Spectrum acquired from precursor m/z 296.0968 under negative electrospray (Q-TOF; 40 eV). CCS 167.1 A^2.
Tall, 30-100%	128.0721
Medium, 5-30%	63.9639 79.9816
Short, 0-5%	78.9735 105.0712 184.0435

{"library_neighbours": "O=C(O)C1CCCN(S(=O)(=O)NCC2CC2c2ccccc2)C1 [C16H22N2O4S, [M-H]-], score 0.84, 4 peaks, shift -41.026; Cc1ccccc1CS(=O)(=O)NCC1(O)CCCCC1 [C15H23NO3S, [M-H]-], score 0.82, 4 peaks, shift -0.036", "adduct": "[M-H]-", "neutral_mass": "297.1035", "candidate_formulas": "C14H19NO4S (+2.0 ppm), C15H15N5S (-2.5 ppm), C9H14F3N5O3 (-2.7 ppm), C16H21Cl2N (-3.5 ppm), C15H20FNS2 (+6.6 ppm); 30 CHNOPSFCl formulas within 10 ppm", "formula": "C14H19NO4S", "fragments": "128.0721 C6H10NO2-; 79.9816 H2NO2S-; 63.9639 O2S-", "smiles": "Cc1ccccc1CS(=O)(=O)NC1(C(=O)O)CCCC1"}
